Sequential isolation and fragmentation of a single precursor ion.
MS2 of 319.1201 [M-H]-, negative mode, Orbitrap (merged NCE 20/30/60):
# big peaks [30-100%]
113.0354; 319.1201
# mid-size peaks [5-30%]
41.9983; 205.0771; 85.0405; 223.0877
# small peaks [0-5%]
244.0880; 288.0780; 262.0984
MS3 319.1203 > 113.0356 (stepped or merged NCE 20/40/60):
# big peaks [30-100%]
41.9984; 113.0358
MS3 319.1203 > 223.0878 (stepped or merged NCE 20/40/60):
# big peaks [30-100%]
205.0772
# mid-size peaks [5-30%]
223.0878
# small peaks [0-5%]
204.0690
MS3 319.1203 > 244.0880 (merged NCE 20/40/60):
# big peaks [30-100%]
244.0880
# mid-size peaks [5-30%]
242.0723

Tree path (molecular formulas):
C18H15N4O2- -(C14H10N2)-> C4H5N2O2-
C18H15N4O2- -(C2H5NO2)-> C16H10N3-
{"formula": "C18H16N4O2", "smiles": "CNC(=O)CNC(=O)c1cc(-c2ccccn2)nc2ccccc12"}
